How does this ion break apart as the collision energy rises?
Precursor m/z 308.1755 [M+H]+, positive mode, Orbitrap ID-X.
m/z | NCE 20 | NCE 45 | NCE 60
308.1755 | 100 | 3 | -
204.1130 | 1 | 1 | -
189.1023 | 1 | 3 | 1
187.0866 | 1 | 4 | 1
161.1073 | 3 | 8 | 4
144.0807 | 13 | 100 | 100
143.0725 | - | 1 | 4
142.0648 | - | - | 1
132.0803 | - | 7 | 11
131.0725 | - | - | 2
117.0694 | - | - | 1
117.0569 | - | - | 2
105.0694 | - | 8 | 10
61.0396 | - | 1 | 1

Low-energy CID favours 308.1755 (C19H22N3O+), whereas high-energy CID favours 144.0807 (C10H10N+).
fragments	144.0807 C10H10N+, 132.0803 C9H10N+
formula	C19H21N3O
smiles	c12cccnc1CC1CCN(C(=O)NC(C)c3ccccc3)C21
